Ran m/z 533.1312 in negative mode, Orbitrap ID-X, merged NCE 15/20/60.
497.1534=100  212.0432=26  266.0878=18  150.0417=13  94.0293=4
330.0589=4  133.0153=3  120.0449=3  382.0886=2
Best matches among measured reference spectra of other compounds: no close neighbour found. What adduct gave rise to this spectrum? [M+Cl]-. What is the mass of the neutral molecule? 498.1627. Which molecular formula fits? C24H21F3N6O3. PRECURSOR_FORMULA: C24H21ClF3N6O3-. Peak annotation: 497.1534 C24H20F3N6O3-; 212.0432 C9H5F3N3-; 94.0293 C5H4NO-. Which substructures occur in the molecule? amide, pyridine, pyrazole, trifluoromethyl. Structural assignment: CCOCCn1cc(C(=O)Nc2ccc(-n3nc(-c4cccnc4)cc3C(F)(F)F)cn2)ccc1=O.
